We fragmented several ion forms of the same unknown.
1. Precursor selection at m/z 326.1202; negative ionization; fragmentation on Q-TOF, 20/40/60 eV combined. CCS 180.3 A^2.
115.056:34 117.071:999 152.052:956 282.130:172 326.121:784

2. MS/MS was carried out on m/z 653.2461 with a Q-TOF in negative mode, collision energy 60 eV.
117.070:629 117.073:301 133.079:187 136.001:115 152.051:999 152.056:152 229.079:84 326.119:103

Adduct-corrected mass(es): 327.1275 from 326.1202 as [M-H]-; 327.1267 from 653.2461 as [2M-H]-.
1. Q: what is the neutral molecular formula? C19H18FNO3
2. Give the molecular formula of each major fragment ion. from the [M-H]- precursor, 282.130 C18H17FNO-; 152.052 C8H7FNO-; 117.071 C9H9-; 115.056 C9H7-
3. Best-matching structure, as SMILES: Cc1c(F)cccc1C(=O)N1CC(C(=O)O)C(c2ccccc2)C1
4. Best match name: rac-(3R,4R)-1-(3-fluoro-2-methylbenzoyl)-4-phenylpyrrolidine-3-carboxylic acid
